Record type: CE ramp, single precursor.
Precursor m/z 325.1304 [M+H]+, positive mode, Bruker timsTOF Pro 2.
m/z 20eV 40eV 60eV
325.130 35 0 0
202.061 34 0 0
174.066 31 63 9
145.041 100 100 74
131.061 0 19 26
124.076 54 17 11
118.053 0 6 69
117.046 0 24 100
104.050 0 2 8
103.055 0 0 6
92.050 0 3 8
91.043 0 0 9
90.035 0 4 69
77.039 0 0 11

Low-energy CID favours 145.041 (C8H5N2O+), whereas high-energy CID favours 117.046 (C7H5N2+).
1. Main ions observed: 202.061 C10H8N3O2+, 174.066 C9H8N3O+, 145.041 C8H5N2O+, 131.061 C8H7N2+, 124.076 C7H10NO+, 118.053 C7H6N2+, 117.046 C7H5N2+, 90.035 C6H4N+
2. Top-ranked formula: C17H16N4O3
3. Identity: 2-[(1H-indazol-5-yl)formamido]-N-(3-methoxyphenyl)acetamide
4. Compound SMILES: c1cc2[nH]ncc2cc1C(=O)NCC(=O)Nc1cccc(OC)c1
